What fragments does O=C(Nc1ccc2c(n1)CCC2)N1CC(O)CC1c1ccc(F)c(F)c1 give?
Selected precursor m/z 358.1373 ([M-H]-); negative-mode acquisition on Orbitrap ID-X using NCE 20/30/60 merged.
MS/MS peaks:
m/z (Th) = 358.1369; 133.0765; 41.9981; 198.0729; 84.0449; 66.0344; 113.0203; 159.0557; 84.0085; 196.0573; 154.0467; 139.0358
RelativeIntensity = 100.0; 89.0; 57.2; 48.2; 35.8; 29.4; 23.5; 17.3; 17.0; 17.0; 16.7; 16.6
